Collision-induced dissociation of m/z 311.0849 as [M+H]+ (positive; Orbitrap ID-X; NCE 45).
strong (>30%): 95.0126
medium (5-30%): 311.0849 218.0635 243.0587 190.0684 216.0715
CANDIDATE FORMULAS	C17H14N2O2S (+0.1 ppm), C8H18Cl2F2N4O2 (+0.4 ppm), C16H16ClFO3 (+1.4 ppm), C11H19ClF4OS (-1.6 ppm); 31 CHNOPSFCl formulas within 5 ppm
FORMULA	C17H14N2O2S
PRECURSOR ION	C17H15N2O2S+
FRAGMENTS	243.0587 C13H11N2OS+, 216.0715 C12H12N2S+, 95.0126 C5H3O2+
RDBE	12
GROUPS	benzene ring, furan, thiazole
SMILES	Cn1c2c(sc1=NC(=O)c1ccco1)CCc1ccccc1-2
